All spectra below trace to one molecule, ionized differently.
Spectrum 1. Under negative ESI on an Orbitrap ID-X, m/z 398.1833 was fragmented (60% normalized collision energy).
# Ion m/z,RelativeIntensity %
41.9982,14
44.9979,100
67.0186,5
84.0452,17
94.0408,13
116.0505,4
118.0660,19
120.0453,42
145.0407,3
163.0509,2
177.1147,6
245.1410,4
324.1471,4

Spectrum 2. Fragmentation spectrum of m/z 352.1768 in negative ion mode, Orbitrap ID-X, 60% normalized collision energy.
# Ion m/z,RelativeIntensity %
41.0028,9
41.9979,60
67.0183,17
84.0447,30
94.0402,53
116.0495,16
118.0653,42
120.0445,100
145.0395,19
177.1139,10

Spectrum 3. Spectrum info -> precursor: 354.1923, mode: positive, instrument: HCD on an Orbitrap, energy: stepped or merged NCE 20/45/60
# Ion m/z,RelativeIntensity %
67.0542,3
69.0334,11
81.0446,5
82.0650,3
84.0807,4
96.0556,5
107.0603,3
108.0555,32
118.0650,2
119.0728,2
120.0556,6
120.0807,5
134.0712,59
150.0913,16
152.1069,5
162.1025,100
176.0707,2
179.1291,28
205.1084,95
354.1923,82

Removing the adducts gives 353.1851 from 398.1833 as [M+HCOO]-; 353.1841 from 352.1768 as [M-H]-; 353.1850 from 354.1923 as [M+H]+.
Q: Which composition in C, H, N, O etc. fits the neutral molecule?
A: C19H23N5O2
Q: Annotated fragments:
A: from the [M+H]+ precursor, 205.1084 C10H13N4O+, 179.1291 C9H15N4+, 162.1025 C9H12N3+, 134.0712 C7H8N3+, 108.0555 C5H6N3+
Q: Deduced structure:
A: O=C(NC1CCCN(c2cccnn2)C1)C1CCOC1c1cccnc1
